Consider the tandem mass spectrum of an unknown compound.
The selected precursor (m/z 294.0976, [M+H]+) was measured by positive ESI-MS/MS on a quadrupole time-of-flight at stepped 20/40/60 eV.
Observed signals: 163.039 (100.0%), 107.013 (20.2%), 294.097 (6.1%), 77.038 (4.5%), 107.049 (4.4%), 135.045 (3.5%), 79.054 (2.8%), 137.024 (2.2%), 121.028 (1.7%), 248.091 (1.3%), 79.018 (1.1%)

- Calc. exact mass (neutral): 293.0899
- Give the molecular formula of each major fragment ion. 163.039 C9H7O3+; 135.045 C8H7O2+; 107.049 C7H7O+; 107.013 C6H3O2+; 77.038 C6H5+
- formula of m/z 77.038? C6H5+
- Neutral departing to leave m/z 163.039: C5H9NO3
- MolecularFormula: C14H15NO6
- Hydrogen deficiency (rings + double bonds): 8
- Key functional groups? carboxylic acid, amide, benzene ring, morpholine
- Predicted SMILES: O=C(O)C1CN(C(=O)c2cccc3c2OCCO3)CCO1
- Proposed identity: 4-(2,3-dihydro-1,4-benzodioxine-5-carbonyl)morpholine-2-carboxylic acid
